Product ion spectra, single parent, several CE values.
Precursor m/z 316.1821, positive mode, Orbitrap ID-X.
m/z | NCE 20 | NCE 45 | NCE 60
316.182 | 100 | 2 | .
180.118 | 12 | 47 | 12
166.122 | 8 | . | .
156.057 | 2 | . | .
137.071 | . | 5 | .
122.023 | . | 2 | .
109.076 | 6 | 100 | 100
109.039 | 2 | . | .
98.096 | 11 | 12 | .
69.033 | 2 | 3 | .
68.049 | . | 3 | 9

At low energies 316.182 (C18H23FN3O+) dominates the spectrum; 109.076 (C6H9N2+) does so at high energies.
Adduct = [M+H]+
Fragments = 180.118 C11H15FN+; 109.076 C6H9N2+; 98.096 C6H12N+
Formula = C18H22FN3O
Smiles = Cc1n[nH]c(C)c1CC(=O)N1CCC(c2ccccc2F)CC1
